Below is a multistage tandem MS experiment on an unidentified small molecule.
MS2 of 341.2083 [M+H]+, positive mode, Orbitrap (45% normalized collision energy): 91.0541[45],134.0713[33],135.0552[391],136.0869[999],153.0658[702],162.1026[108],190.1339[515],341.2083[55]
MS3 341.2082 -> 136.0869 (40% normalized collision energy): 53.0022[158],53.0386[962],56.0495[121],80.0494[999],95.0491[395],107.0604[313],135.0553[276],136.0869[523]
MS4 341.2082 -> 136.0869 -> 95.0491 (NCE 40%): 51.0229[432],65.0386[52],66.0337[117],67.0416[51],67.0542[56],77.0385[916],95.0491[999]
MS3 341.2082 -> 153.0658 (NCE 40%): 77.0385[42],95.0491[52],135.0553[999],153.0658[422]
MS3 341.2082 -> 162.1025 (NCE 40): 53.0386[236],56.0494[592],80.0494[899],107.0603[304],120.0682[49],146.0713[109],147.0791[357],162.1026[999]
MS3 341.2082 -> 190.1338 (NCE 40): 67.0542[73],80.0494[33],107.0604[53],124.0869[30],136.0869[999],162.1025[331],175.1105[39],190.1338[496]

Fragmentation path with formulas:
C18H25N6O+ -(C11H15N3O)-> C7H10N3+
C18H25N6O+ -(C9H13N3O)-> C9H12N3+
C18H25N6O+ -(C7H9N3O)-> C11H16N3+
Question: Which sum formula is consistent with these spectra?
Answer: C18H24N6O
Question: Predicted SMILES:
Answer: CCc1cc(N2CCC(NC(=O)c3cc4n(n3)CCC4)CC2)ncn1
